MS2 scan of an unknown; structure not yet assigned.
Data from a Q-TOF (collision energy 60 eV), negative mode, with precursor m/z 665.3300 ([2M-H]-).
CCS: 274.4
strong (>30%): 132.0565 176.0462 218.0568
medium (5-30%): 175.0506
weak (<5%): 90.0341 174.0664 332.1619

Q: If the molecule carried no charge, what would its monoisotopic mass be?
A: 333.1689
Q: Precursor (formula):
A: C34H45N6O8-
Q: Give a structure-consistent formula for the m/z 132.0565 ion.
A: C7H6N3-
Q: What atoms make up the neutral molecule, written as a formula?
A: C17H23N3O4
Q: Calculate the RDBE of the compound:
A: 8
Q: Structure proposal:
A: CCCC(O)(CCC)CC(=O)Nc1cccc(-c2noc(=O)[nH]2)c1
Q: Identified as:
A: 3-hydroxy-N-[3-(5-oxo-4,5-dihydro-1,2,4-oxadiazol-3-yl)phenyl]-3-propylhexanamide
